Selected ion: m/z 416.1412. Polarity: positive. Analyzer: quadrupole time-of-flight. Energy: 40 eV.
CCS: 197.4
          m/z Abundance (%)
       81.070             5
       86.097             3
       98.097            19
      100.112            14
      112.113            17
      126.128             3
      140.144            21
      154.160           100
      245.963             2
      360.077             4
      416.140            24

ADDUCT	[M+H]+
FORMULA	C18H26ClN3O4S
SMILES	CCCCN1CCCCC1CNS(=O)(=O)c1cc2c(cc1Cl)NC(=O)CO2
